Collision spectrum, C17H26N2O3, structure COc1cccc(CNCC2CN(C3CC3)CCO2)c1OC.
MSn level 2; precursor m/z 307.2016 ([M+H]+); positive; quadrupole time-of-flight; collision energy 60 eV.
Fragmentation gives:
77.039 49 C6H5+
78.047 25 C6H6+
91.055 442 C7H7+
105.034 23 C7H5O+
135.045 999 C8H7O2+
136.052 755 C8H8O2+
